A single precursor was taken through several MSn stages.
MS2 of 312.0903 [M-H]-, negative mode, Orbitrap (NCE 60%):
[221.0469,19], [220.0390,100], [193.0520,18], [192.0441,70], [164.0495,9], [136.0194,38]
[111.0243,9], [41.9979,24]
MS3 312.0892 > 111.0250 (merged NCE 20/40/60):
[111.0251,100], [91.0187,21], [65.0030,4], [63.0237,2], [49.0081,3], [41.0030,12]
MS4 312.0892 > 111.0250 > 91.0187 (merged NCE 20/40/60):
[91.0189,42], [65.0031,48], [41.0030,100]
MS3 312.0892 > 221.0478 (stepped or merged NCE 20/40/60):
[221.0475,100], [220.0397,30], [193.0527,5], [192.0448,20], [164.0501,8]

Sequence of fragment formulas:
C15H11FN5O2- -(C9H7N5O)-> C6H4FO- -(FH)-> C6H3O-
FORMULA: C15H12FN5O2
SMILES: COc1ccc(C(=O)Nc2cccc(-c3nn[nH]n3)c2)c(F)c1
